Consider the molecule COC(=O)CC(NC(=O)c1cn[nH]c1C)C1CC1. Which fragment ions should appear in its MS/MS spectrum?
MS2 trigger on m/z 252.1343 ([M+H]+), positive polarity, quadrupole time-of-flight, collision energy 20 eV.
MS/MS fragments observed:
low abundance:
220.109 [C11H14N3O2+],235.110 [C12H15N2O3+],83.061 [C4H7N2+]
less abundant:
178.098 [C9H12N3O+],95.049 [C6H7O+]
abundant:
109.040 [C5H5N2O+],127.076 [C7H11O2+],126.067 [C5H8N3O+],85.065 [C5H9O+],252.135 [C12H18N3O3+],144.103 [C7H14NO2+]
